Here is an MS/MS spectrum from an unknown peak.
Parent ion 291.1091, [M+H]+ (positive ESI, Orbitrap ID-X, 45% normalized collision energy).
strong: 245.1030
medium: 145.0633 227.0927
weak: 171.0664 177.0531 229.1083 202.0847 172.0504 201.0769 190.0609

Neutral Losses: CH2O2 (formic acid (or H2O + CO)) to 245.1030
Formula: C13H14N4O4
Smiles: CC(O)(CNC(=O)c1ccc(-n2ccnc2)nc1)C(=O)O
